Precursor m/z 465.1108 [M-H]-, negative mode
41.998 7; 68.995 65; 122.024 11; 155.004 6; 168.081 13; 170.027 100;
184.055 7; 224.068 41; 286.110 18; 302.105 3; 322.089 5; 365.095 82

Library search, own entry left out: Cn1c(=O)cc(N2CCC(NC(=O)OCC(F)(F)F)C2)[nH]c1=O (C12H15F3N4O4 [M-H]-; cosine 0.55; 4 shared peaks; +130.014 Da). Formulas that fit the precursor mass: C22H21F3N2O4S (+1.4 ppm), C15H29F2N2O6PS2 (+1.7 ppm), C20H18N8O4S (+1.9 ppm), C24H23Cl2F3N2 (-2.1 ppm), C16H23FN4O9S (+2.4 ppm); 192 CHNOPSFCl formulas within 5 ppm. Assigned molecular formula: C22H21F3N2O4S. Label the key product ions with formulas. 68.995 CF3-; 41.998 CNO-. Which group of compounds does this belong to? Benzene and substituted derivatives / Anilides. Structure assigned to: Esaxerenone. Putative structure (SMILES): Cc1c(C(=O)Nc2ccc(S(C)(=O)=O)cc2)cn(CCO)c1-c1ccccc1C(F)(F)F. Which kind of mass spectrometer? Orbitrap ID-X. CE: NCE 45%.
